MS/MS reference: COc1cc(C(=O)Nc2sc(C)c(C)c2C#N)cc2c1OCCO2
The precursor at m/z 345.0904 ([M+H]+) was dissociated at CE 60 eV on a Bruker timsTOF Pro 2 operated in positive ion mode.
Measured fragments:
major, > 30 %: [107.013 109.029 137.024 165.055 193.050]
moderate, 5–30 %: [65.039 77.039 79.018 79.055 81.034 93.034 94.006 95.050 109.065 111.044 136.052 151.033 152.046]
minor, ≤ 5 %: [118.053 124.022]
